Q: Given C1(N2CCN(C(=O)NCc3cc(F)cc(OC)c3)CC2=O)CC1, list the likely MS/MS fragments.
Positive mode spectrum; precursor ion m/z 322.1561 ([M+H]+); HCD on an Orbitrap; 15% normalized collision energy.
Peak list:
m/z (Th)	I
113.107	100.0
139.055	24.9
139.086	7.8
141.102	23.2
179.086	2.2
294.161	5.4
322.156	14.5
